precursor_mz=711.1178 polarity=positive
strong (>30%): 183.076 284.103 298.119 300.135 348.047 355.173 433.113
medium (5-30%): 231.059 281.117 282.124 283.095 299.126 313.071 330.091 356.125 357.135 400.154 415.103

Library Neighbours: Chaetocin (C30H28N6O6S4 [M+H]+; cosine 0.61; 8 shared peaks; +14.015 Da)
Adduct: [M+H]+
Formula: C31H30N6O6S4
Fragments: 348.047 C15H14N3O3S2+, 282.124 C16H16N3O2+, 183.076 C8H11N2O3+
Rdbe: 20
Groups: lactam, alcohol, aniline nitrogen, benzene ring, indole, piperazine, pyrrolidine
Smiles: CN1C(=O)C2(Cc3cn(C45CC67SSC(CO)(C(=O)N6C4Nc4ccccc45)N(C)C7=O)c4ccccc34)SSC1(CO)C(=O)N2C
Name: Chetomin
Instrument: Orbitrap ID-X
Collision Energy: 20% (normalized)
